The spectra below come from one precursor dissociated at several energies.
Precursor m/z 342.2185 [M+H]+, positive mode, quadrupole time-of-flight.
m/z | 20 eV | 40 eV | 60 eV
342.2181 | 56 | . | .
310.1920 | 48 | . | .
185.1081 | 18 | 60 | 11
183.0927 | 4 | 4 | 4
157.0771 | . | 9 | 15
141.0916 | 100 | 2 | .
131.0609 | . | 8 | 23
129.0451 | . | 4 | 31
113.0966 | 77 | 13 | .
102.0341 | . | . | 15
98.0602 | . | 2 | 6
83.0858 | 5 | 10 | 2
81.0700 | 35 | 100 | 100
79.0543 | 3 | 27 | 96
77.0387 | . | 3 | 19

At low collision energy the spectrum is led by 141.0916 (C8H13O2+); at high energy, 81.0700 (C6H9+) takes over.
FRAGMENTS	310.1920 C19H24N3O+; 185.1081 C12H13N2+; 157.0771 C10H9N2+; 141.0916 C8H13O2+; 131.0609 C8H7N2+; 129.0451 C8H5N2+; 113.0966 C7H13O+; 102.0341 C7H4N+
FORMULA	C20H27N3O2
SMILES	C(#N)c1ccc(N2CCC(NC(=O)C3(CCOC)CCC3)CC2)cc1
